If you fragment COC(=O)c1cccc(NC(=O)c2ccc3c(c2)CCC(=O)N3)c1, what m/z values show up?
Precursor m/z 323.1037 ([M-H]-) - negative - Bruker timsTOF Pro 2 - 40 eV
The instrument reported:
m_z <- c(118.029, 146.061, 176.036, 263.082, 264.090, 291.080, 323.104)
abundance <- c(6, 100, 3, 6, 6, 3, 21)
ion <- c("C7H4NO-", "C9H8NO-", "C9H6NO3-", "C16H11N2O2-", "C16H12N2O2-", "C17H11N2O3-", "C18H15N2O4-")
Ion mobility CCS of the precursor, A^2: 185.3
